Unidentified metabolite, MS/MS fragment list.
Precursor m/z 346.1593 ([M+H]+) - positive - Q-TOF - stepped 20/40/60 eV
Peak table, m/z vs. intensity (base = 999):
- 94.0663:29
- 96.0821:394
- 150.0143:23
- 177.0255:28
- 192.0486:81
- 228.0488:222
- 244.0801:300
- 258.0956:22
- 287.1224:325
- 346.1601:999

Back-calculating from [M+H]+, 346.1593 - 1.0073 yields a neutral mass of 345.1520 Da.
Accurate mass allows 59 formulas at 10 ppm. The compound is C18H23N3O2S (+2.7 ppm, 9 rings plus double bonds).
Assigned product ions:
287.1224 C16H19N2OS+, loss of C2H5NO
244.0801 C14H14NOS+, loss of C4H10N2O
228.0488 C13H10NOS+, loss of C5H14N2O
192.0486 C10H10NOS+, loss of C8H14N2O
96.0821 C6H10N+, loss of C12H14N2O2S
The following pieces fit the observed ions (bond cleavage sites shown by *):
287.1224 *CN1CCC(c2nc(-c3ccccc3OC)cs2)CC1
192.0486 *c1nc(-c2ccccc2OC)cs1
96.0821 *CN1CCC(*)CC1
Taken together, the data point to CNC(=O)CN1CCC(c2nc(-c3ccccc3OC)cs2)CC1 (C18H23N3O2S).
